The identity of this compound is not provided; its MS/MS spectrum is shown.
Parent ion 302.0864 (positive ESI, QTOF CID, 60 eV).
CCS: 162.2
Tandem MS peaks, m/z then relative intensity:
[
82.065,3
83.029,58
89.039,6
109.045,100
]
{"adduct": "[M+H]+", "neutral_mass": "301.0784", "precursor_ion": "C13H17FNO4S+", "fragments": "109.045 C7H6F+, 89.039 C7H5+", "diagnostic_ions": "109.045 = fluorobenzyl", "formula": "C13H16FNO4S", "rdbe": "6", "groups": "carboxylic acid, sulfonamide, benzene ring, pyrrolidine, aryl fluoride", "smiles": "Cc1cc(F)cc(S(=O)(=O)N2CC(C)C(C(=O)O)C2)c1"}
